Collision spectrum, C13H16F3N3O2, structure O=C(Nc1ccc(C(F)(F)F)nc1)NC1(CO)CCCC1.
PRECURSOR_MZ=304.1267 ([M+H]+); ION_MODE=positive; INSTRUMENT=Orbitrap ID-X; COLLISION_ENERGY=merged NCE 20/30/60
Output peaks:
- 81.0698 (51) = C6H9+
- 111.0553 (28) = C5H7N2O+
- 116.1070 (311) = C6H14NO+
- 143.0416 (999) = C6H5F2N2+
- 163.0478 (497) = C6H6F3N2+
- 187.0316 (396)
- 189.0272 (859) = C7H4F3N2O+
- 206.0539 (43) = C7H7F3N3O+
- 304.1270 (178) = C13H17F3N3O2+
